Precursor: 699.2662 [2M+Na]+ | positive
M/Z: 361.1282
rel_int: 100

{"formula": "C18H18N4O3", "instrument": "Bruker timsTOF Pro 2", "collision_energy": "20 eV", "ccs": "255.8"}
